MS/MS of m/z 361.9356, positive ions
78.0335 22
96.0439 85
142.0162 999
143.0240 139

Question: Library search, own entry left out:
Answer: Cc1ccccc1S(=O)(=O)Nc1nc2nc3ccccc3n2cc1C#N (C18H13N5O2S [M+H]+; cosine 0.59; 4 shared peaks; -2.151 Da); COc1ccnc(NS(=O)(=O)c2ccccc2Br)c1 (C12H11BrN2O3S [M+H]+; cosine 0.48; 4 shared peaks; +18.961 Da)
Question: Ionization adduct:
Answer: [M+H]+
Question: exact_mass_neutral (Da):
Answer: 360.9287
Question: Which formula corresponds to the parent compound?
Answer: C11H9BrClN3O2S
Question: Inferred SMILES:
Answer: O=S(=O)(NNc1cccc(Cl)n1)c1ccc(Br)cc1
Question: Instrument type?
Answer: Orbitrap ID-X
Question: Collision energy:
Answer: NCE 30
